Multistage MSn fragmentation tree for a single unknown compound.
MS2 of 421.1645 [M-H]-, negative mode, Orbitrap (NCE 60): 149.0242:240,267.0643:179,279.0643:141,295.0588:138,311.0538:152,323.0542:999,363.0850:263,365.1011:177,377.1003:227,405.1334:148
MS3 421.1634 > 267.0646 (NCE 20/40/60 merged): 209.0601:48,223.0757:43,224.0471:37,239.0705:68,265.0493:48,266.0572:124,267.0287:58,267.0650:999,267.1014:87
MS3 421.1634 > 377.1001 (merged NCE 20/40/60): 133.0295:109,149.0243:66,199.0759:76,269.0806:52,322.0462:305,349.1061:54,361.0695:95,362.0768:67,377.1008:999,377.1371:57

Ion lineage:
C25H25O6- -(C9H14O2)-> C16H11O4-
C25H25O6- -(C3H8)-> C22H17O6-
{"formula": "C25H26O6", "name": "6,8-Diprenylorobol", "smiles": "CC(C)=CCc1c(O)c(CC=C(C)C)c2occ(-c3ccc(O)c(O)c3)c(=O)c2c1O"}
